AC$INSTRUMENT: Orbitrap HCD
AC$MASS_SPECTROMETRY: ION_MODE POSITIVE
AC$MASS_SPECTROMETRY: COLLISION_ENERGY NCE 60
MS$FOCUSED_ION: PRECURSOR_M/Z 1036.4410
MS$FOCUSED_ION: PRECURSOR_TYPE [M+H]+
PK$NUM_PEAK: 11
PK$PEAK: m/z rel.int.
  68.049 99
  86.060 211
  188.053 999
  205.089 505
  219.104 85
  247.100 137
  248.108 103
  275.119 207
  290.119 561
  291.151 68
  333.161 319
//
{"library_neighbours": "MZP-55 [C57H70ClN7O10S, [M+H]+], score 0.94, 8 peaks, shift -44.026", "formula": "C55H66ClN7O9S", "fragments": "188.053 C11H10NS+; 86.060 C4H8NO+; 68.049 C4H6N+", "rdbe": "26", "name": "MZP-54", "smiles": "c1c(-c2ccc(C(=O)NCCOCCOCCOCC(=O)NC(C(=O)N3CC(O)CC3C(=O)NCc3ccc(-c4scnc4C)cc3)C(C)(C)C)cc2)ccc2c1C(Nc1ccc(Cl)cc1)CC(C)N2C(C)=O"}
